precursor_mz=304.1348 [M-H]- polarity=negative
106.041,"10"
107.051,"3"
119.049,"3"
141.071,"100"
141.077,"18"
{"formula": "C20H19NO2", "groups": "amide, phenol, benzene ring", "smiles": "O=C(Cc1cccc2ccccc12)NCCc1ccc(O)cc1", "instrument": "Bruker timsTOF Pro 2", "collision_energy": "60 eV", "ccs": "172.2"}
